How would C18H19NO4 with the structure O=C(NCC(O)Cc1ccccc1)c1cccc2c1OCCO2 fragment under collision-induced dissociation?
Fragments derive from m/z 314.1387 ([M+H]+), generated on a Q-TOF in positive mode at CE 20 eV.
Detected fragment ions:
[{117.0705, 4}|{134.0968, 12}|{150.0554, 2}|{163.0396, 100}|{296.1283, 15}|{314.1389, 16}]
Collision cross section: 174.1
